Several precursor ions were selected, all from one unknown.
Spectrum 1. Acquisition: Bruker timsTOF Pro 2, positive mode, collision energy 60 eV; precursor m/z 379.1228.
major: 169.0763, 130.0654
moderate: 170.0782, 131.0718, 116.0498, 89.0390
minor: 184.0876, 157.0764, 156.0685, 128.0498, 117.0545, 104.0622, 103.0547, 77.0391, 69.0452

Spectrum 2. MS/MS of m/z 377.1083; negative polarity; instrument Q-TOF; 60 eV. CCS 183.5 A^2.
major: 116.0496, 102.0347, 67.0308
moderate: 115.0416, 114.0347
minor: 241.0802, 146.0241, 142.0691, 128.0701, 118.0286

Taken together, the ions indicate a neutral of 378.1155 from 379.1228 as [M+H]+; 378.1156 from 377.1083 as [M-H]-.
Question: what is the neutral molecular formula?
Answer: C20H18N4O2S
Question: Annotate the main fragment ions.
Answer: from the [M-H]- precursor, 116.0496 C8H6N-, 115.0416 C8H5N-, 114.0347 C8H4N-, 102.0347 C7H4N-, 67.0308 C3H3N2-
Question: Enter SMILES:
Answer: N#Cc1cccc(CS(=O)(=O)N2CC(n3ccnc3)Cc3ccccc32)c1
